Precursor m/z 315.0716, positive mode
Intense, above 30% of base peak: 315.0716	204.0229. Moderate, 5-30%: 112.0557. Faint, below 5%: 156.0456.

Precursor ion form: [M+H]+
What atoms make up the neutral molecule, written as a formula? C15H11FN4OS
Major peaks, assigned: 204.0229 C9H6N3OS+, 112.0557 C6H7FN+
Annotated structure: Cc1cnc(C(=O)Nc2nc(-c3ccccn3)cs2)c(F)c1
Which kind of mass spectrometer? Orbitrap ID-X
CE: NCE 20%
